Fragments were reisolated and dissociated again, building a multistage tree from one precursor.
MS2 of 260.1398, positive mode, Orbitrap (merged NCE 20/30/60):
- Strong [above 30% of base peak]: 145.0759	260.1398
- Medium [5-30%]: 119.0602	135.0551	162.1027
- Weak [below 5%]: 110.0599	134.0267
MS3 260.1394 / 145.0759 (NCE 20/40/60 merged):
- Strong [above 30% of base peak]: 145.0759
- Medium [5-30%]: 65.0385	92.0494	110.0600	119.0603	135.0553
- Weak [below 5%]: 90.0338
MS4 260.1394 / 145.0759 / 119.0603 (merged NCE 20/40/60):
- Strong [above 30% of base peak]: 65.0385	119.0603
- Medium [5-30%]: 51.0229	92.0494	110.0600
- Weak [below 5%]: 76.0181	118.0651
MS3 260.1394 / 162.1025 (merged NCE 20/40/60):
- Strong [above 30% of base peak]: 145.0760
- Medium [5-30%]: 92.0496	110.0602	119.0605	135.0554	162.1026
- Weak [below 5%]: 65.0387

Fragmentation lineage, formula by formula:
C14H18N3O2+, minus C5H9NO2 gives C9H9N2+, minus C2H2 gives C7H7N2+
C14H18N3O2+, minus C5H6O2 gives C9H12N3+
Precursor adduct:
[M+H]+
Neutral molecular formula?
C14H17N3O2
Can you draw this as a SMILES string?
Cc1cccc2nc(CNC(=O)C3CCOC3)cn12
